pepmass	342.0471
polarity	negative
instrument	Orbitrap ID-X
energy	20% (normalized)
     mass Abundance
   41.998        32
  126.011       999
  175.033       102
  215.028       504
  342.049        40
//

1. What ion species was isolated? [M-H]-
2. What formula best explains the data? C17H14ClN3OS
3. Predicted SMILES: O=C(NCc1ccnc(-c2cccs2)c1)Nc1ccccc1Cl
